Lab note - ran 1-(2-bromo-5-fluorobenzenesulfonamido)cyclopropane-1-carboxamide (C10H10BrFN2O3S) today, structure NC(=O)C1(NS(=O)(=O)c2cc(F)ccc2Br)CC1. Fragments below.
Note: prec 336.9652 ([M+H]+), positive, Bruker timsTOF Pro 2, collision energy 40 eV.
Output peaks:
186.9557 | 100
148.0560 | 63
122.0528 | 45
121.0450 | 26
172.9400 | 18 <C6H3BrF+>
200.9457 | 8
200.9711 | 7
101.0383 | 6
108.0374 | 4
213.0252 | 4 <C9H8FNO2S+>
128.0499 | 4
167.0201 | 2 <C8H6FNS+>
CCS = 159.1
